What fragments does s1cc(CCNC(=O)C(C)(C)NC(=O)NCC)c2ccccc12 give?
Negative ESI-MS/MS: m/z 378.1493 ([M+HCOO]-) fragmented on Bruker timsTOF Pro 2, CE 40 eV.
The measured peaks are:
>30%: 101.073, 147.028, 261.108.
CCS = 191.9
